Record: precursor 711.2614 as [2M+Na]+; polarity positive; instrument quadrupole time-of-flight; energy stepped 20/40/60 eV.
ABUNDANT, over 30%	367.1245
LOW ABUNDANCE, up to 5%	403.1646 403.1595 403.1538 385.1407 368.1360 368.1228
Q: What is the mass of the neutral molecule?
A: 344.1348
Q: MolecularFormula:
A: C16H19F3N2O3
